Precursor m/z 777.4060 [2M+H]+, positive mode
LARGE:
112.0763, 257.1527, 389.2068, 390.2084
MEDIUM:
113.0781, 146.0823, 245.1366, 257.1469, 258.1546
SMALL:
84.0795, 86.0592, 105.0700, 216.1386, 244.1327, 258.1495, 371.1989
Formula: C21H28N2O5
Fragments: 389.2068 C21H29N2O5+, 146.0823 C6H12NO3+, 112.0763 C6H10NO+
Diagnostic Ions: 84.0795 = tetrahydropyridinium (piperidine type)
Groups: carboxylic acid; amide; benzene ring; piperidine; morpholine
Smiles: O=C(O)CC1CN(C(=O)C2CCN(C(=O)CCc3ccccc3)CC2)CCO1
Instrument: Bruker timsTOF Pro 2
Collision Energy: 60 eV
Ccs: 279.6
